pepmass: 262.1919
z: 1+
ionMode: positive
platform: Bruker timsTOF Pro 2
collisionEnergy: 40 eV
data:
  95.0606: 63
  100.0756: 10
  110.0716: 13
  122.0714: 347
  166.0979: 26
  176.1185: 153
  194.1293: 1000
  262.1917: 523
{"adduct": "[M+H]+", "neutral_mass": "261.1841", "precursor_ion": "C15H24N3O+", "formula": "C15H23N3O", "groups": "aniline nitrogen, piperidine, pyrimidine", "smiles": "c1nc(C)cc(N2CCC(OC3CCCC3)CC2)n1", "name": "4-[4-(cyclopentyloxy)piperidin-1-yl]-6-methylpyrimidine"}
